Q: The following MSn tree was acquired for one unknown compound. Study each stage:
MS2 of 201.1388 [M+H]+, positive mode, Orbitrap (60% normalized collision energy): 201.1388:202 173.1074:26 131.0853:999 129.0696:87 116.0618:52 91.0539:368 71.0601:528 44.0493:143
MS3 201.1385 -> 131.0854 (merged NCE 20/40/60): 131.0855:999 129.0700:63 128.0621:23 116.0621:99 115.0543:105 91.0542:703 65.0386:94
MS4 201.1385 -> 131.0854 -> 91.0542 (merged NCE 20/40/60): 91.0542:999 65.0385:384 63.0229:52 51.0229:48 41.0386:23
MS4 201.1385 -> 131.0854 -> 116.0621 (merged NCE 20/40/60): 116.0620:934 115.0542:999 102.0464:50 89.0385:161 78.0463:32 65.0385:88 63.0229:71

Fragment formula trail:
C13H17N2+ -(C3H6N2)-> C10H11+ -(C3H4)-> C7H7+
C13H17N2+ -(C3H6N2)-> C10H11+ -(CH3)-> C9H8+
{"formula": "C13H16N2", "class": "Benzenoids / Tetralins", "name": "Lopac-T-4264", "smiles": "c1ccc2c(c1)CCCC2C1=NCCN1"}
